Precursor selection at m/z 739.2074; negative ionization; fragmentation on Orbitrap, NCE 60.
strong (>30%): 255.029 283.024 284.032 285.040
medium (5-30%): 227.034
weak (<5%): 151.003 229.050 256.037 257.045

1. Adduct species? [M-H]-
2. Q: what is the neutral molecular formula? C33H40O19
3. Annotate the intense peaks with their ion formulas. 285.040 C15H9O6-, 284.032 C15H8O6-, 283.024 C15H7O6-
4. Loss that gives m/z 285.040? C18H30O13
5. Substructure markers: 151.003 = flavonoid A-ring RDA ion (1,3A-)
6. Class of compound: Phenylpropanoids and polyketides / Flavonoids
7. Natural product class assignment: Shikimates and Phenylpropanoids > Flavonoids
8. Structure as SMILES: CC1OC(OCC2OC(Oc3c(-c4ccc(O)cc4)oc4cc(OC5OC(C)C(O)C(O)C5O)cc(O)c4c3=O)C(O)C(O)C2O)C(O)C(O)C1O
9. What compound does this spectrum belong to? Robinin
10. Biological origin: Melilotus officinalis, Phaseolus vulgaris and 14 more
